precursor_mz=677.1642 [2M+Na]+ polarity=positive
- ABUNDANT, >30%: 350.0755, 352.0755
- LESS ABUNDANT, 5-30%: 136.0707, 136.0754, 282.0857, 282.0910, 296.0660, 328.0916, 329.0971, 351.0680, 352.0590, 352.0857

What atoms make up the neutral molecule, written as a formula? C15H18ClNO5. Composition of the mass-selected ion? C30H36Cl2N2NaO10+. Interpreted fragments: 350.0755 C15H18ClNNaO5+; 296.0660 C12H16ClNNaO4+; 136.0754 C8H10NO+. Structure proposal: COCC1(C(=O)O)CCCN1C(=O)COc1ccccc1Cl. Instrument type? Bruker timsTOF Pro 2. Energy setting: 40 eV. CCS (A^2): 247.1.
